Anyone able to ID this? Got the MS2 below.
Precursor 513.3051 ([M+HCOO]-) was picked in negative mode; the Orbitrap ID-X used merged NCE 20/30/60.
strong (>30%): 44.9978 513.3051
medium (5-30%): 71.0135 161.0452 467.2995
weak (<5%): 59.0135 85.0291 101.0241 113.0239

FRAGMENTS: 467.2995 C26H43O7-; 161.0452 C6H9O5-; 101.0241 C4H5O3-; 71.0135 C3H3O2-; 44.9978 CHO2-
FORMULA: C26H44O7
CLASS: Lipids and lipid-like molecules > Prenol lipids > Terpene glycosides
SMILES: CC1(O)CC23CCC4C(C)(C)C(OC5OC(CO)C(O)C(O)C5O)CCC4(C)C2CCC1C3
REPORTED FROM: Smallanthus macvaughii
